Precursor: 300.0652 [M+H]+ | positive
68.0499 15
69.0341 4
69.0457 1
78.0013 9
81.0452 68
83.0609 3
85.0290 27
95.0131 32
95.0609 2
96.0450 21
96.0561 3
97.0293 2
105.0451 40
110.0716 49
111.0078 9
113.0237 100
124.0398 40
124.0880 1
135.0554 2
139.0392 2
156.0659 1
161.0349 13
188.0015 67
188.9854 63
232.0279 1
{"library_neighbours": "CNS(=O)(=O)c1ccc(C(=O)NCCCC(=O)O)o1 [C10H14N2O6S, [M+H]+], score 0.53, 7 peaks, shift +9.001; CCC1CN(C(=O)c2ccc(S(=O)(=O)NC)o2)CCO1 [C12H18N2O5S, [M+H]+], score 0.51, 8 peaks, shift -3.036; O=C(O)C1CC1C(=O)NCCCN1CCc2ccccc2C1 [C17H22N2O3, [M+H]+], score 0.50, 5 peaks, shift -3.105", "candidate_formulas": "C11H13N3O5S (+1.1 ppm), C11H11ClFN5O2 (-2.0 ppm), C8H12ClF2N5O3 (-5.9 ppm), C10H16F2NO3PS (+7.6 ppm), C11H13F4NO2S (-8.0 ppm); 55 CHNOPSFCl formulas within 10 ppm", "formula": "C11H13N3O5S", "fragments": "188.9854 C6H5O5S+, 188.0015 C6H6NO4S+, 113.0237 C5H5O3+, 110.0716 C5H8N3+, 81.0452 C4H5N2+", "smiles": "O(C)C(=O)c1ccc(S(=O)(=O)N(C)Cc2cn[nH]c2)o1", "instrument": "Bruker timsTOF Pro 2", "collision_energy": "40 eV", "ccs": "160.9"}
